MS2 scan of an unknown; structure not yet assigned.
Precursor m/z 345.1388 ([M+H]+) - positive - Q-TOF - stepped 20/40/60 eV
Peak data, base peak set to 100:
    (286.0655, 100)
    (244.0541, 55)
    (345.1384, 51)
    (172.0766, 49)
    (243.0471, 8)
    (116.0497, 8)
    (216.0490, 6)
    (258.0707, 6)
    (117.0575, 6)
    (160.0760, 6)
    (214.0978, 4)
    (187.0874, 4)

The [M+H]+ assignment implies a neutral mass of 345.1388 - 1.0073 = 344.1315 Da.
Accurate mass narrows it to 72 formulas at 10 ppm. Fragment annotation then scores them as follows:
C15H14F2N8 +1.7 ppm, 100%
C17H20N4O2S +2.4 ppm, 100%
C16H22ClFN2O3 +3.6 ppm, 94%
C12H21ClN8S +4.9 ppm, 100%
C14H18F2N4O4 +5.6 ppm, 98%
Tie-break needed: C17H20N4O2S = C15H14F2N8 on fragment coverage. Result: C17H20N4O2S (+2.4 ppm, RDBE 10).
Going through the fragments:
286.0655 C14H12N3O2S+, loss of C3H9N
258.0707 C13H12N3OS+, loss of C4H9NO
244.0541 C12H10N3OS+, loss of C5H11NO
214.0978 C12H12N3O+, loss of C5H9NOS
The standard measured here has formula C17H20N4O2S and structure COc1ccc2c(C)cc3nnc(SCC(=O)NC(C)C)n3c2c1.
